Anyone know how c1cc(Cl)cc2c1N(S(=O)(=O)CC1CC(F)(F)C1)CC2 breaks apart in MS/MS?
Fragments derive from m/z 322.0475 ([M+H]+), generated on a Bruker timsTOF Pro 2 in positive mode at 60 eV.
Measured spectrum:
89.0394, 365; 104.0498, 225; 116.0503, 227; 117.0579, 1000; 125.0160, 760; 133.0533, 587; 136.0220, 269; 138.0110, 290; 147.0144, 513; 151.0191, 850; 152.0267, 600; 153.0346, 280
CCS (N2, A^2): 167.2
